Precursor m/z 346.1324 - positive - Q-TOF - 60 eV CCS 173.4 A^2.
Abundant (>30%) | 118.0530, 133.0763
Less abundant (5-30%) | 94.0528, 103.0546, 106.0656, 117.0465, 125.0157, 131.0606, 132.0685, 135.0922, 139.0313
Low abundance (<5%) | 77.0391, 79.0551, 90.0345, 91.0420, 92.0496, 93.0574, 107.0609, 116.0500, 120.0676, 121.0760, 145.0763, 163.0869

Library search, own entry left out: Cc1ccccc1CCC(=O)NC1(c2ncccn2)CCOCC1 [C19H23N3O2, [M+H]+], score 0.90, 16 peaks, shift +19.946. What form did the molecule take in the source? [M+H]+. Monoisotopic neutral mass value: 345.1244. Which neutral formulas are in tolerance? C11H20ClN9S (+0.1 ppm), C11H19F4N5OS (+1.4 ppm), C18H20ClN3O2 (+2.1 ppm), C10H21F2N5O4S (-9.0 ppm), C15H21ClF5N (-9.1 ppm); 67 CHNOPSFCl formulas within 10 ppm. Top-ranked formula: C18H20ClN3O2. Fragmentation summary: 139.0313 C8H8Cl+; 135.0922 C8H11N2+; 133.0763 C8H9N2+; 132.0685 C8H8N2+; 131.0606 C8H7N2+; 125.0157 C7H6Cl+; 118.0530 C7H6N2+; 103.0546 C8H7+. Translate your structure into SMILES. O=C(CCc1cccc(Cl)c1)NC1(c2ncccn2)CCOCC1.
